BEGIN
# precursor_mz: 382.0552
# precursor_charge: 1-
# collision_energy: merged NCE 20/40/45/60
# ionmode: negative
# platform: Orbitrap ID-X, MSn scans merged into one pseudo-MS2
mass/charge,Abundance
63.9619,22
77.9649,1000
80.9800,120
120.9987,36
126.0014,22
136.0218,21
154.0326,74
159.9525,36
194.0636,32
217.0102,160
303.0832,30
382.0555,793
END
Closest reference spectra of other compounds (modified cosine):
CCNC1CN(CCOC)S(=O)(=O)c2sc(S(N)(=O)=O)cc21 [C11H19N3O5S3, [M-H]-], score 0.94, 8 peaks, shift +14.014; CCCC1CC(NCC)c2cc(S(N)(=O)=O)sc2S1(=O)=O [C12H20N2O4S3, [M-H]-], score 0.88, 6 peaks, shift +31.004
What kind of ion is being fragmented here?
[M-H]-
Calculate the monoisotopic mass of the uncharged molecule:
383.0643
What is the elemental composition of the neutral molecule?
C12H21N3O5S3
Peak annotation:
217.0102 C7H9N2O2S2-, 159.9525 C4H2NO2S2-, 80.9800 C4HS-, 77.9649 NO2S-
Neutral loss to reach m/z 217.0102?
C5H11NO3S
Which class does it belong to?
Organoheterocyclic compounds > Thienothiazines
Structure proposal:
CCNC1CN(CCCOC)S(=O)(=O)c2sc(S(N)(=O)=O)cc21
Name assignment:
Brinzolamide
